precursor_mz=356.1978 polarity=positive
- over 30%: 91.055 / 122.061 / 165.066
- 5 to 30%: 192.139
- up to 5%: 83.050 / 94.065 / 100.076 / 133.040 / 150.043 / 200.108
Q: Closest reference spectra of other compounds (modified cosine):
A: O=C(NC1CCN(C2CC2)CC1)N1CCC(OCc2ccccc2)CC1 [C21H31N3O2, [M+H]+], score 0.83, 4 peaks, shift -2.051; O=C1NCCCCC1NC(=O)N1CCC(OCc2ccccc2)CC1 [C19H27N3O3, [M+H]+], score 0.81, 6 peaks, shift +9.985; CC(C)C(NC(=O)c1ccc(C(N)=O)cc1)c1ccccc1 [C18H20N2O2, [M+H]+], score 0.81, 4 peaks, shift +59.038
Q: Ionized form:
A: [M+H]+
Q: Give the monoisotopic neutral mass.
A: 355.1896
Q: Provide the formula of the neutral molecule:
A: C20H25N3O3
Q: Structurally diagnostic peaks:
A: 91.055 = benzyl/tropylium
Q: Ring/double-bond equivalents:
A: 10
Q: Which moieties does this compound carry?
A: methoxy; urea; benzene ring; pyridine
Q: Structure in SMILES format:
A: COc1ccc(CNC(=O)N(Cc2ccccc2)CC2CCCO2)cn1
Q: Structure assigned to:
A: 1-benzyl-3-[(6-methoxypyridin-3-yl)methyl]-1-[(oxolan-2-yl)methyl]urea
Q: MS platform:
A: Bruker timsTOF Pro 2
Q: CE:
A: 40 eV
Q: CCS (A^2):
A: 187.1
